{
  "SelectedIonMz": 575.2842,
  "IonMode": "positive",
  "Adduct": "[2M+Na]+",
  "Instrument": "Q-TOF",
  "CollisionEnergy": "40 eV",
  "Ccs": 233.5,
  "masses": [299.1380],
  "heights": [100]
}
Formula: C15H20N2O3
